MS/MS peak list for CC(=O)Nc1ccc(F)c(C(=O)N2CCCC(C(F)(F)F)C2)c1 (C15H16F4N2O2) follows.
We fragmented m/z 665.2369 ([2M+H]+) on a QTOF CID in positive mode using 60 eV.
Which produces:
major, over 30%: [333.1225]
moderate, 5 to 30%: [116.0479	159.0444]
minor, up to 5%: [97.0443	117.0500]
